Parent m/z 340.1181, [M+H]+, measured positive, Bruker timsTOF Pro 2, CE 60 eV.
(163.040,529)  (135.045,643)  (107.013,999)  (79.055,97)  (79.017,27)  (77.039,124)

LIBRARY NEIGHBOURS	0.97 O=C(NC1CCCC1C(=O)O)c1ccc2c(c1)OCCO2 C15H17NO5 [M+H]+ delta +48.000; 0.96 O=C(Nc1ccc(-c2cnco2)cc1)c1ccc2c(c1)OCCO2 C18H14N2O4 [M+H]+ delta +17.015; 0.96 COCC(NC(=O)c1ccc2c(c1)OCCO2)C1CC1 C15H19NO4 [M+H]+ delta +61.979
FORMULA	C19H17NO5
PRECURSOR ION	C19H18NO5+
DIAGNOSTIC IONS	77.039 = phenyl
SMILES	O=C(OCC(=O)N1CCc2ccccc21)c1ccc2c(c1)OCCO2
